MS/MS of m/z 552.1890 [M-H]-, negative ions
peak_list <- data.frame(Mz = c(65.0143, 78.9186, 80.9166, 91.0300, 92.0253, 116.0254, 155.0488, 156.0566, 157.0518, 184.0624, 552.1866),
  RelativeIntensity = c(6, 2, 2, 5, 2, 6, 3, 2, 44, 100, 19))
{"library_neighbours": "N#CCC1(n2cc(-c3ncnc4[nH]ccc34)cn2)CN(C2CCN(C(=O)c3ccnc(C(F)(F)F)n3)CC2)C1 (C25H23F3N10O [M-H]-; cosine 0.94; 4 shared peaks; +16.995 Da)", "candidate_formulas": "C26H23F4N9O (+0.2 ppm), C20H33F6N5O2S2 (-3.1 ppm), C22H37ClF4NO6P (-3.7 ppm); 235 CHNOPSFCl formulas within 5 ppm", "formula": "C26H23F4N9O", "fragments": "184.0624 C9H6N5-; 157.0518 C8H5N4-; 65.0143 C3HN2-", "class": "Organoheterocyclic compounds > Pyridines and derivatives > Pyridinecarboxylic acids and derivatives", "name": "Itacitinib", "smiles": "N#CCC1(n2cc(-c3ncnc4[nH]ccc34)cn2)CN(C2CCN(C(=O)c3ccnc(C(F)(F)F)c3F)CC2)C1", "instrument": "Orbitrap ID-X, MSn scans merged into one pseudo-MS2", "collision_energy": "stepped or merged NCE 20/40/45/60"}
